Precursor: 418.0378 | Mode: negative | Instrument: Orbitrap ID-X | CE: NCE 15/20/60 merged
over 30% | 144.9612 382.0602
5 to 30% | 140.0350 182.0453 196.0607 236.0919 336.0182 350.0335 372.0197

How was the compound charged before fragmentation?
[M+Cl]-
What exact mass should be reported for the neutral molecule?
383.0691
Give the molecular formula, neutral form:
C18H19Cl2NO4
For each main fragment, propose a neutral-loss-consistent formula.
382.0602 C18H18Cl2NO4-, 350.0335 C17H14Cl2NO3-, 336.0182 C16H12Cl2NO3-, 236.0919 C12H14NO4-, 196.0607 C9H10NO4-, 144.9612 C6H3Cl2-
rdbe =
9
Can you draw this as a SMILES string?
CCOC(=O)C1=C(C)NC(C)=C(C(=O)OC)C1c1cccc(Cl)c1Cl
Best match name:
felodipine
